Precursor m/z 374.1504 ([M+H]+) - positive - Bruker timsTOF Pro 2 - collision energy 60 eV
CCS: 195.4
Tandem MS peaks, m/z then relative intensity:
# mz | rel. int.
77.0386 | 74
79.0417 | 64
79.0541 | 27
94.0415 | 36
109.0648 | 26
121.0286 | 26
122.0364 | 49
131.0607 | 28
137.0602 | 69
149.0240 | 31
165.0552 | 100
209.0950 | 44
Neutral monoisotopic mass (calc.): 373.1426. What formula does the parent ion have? C22H20N3O3+. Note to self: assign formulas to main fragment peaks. 165.0552 C9H9O3+; 137.0602 C8H9O2+; 77.0386 C6H5+. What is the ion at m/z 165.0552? C9H9O3+. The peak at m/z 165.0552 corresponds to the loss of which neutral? C13H11N3. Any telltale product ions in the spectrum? 77.0386 = phenyl. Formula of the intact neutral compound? C22H19N3O3. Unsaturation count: 15. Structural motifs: amide; methoxy; benzene ring; pyridine; imidazole. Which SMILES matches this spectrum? COc1ccc(C(=O)Nc2c(-c3ccccc3)nc3ccccn23)cc1OC. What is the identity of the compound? 3,4-dimethoxy-N-{2-phenylimidazo[1,2-a]pyridin-3-yl}benzamide.
